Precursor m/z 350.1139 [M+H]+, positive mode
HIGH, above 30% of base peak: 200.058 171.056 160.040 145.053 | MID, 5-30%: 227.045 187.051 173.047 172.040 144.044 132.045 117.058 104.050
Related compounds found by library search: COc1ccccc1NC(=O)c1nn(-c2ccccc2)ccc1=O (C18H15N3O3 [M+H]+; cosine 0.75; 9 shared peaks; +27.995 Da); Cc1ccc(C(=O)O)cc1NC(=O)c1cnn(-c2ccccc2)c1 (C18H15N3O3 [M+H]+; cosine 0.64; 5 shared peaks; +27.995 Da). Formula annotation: C19H15N3O4. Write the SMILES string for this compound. c1cccc(CONC(=O)Cn2cnc3c(oc4ccccc43)c2=O)c1. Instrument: Bruker timsTOF Pro 2. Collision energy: 60 eV. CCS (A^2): 183.6.
